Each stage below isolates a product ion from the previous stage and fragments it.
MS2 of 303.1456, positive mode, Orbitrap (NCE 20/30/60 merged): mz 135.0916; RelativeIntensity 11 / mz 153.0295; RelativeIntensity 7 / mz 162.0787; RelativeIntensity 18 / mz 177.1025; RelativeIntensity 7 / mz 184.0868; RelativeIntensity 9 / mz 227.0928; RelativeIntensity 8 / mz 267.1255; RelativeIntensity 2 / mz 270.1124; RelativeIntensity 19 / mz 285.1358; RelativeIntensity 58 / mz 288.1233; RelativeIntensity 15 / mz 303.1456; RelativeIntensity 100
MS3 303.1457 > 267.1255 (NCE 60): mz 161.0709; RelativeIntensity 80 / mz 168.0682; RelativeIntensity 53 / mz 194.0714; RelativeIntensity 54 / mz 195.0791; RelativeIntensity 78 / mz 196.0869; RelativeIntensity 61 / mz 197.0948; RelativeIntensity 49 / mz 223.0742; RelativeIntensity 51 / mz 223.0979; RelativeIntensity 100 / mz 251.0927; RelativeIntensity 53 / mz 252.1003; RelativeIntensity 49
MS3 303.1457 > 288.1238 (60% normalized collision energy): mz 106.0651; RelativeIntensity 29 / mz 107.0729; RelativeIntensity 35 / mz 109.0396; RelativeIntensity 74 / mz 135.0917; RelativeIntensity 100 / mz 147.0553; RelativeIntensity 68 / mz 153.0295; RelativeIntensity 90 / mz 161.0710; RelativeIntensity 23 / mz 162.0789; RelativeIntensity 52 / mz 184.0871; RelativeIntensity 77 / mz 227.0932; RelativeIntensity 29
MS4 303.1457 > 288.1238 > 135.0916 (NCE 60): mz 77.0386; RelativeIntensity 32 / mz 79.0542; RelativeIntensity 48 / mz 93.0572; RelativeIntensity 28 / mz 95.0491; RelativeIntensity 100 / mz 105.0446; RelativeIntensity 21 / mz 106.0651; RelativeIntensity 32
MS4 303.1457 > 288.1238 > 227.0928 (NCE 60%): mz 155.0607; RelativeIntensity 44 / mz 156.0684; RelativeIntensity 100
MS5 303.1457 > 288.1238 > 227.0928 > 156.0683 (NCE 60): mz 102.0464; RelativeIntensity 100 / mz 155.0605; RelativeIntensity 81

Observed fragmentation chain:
C15H19N4O3+ -(H4O2)-> C15H15N4O+
C15H19N4O3+ -(CH3)-> C14H16N4O3+ -(C6H5N2O3)-> C8H11N2+
C15H19N4O3+ -(CH3)-> C14H16N4O3+ -(C2H5O2)-> C12H11N4O+
{"adduct": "[M+H]+", "formula": "C15H18N4O3", "smiles": "Cc1c(NC(=O)c2c(C(=O)O)cnn2C)cccc1N(C)C"}
